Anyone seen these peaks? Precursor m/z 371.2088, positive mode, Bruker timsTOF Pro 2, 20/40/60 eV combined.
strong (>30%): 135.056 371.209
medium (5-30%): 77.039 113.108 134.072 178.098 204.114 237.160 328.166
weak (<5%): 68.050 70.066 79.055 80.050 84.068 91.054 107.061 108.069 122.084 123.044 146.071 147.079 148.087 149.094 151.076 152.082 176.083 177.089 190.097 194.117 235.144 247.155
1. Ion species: [M+H]+
2. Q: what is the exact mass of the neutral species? 370.2005
3. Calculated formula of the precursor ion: C20H27N4O3+
4. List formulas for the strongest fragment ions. 204.114 C11H14N3O+, 178.098 C9H12N3O+, 135.056 C7H7N2O+
5. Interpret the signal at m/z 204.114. C11H14N3O+
6. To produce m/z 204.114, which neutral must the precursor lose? C9H13NO2
7. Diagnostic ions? 77.039 = phenyl
8. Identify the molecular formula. C20H26N4O3
9. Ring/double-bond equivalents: 10
10. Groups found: amide; methoxy; tertiary amine; benzene ring; piperazine; pyrazole
11. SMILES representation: C(COc1ccc(OC)cc1)N1CCN(C(=O)c2cc(C3CC3)[nH]n2)CC1
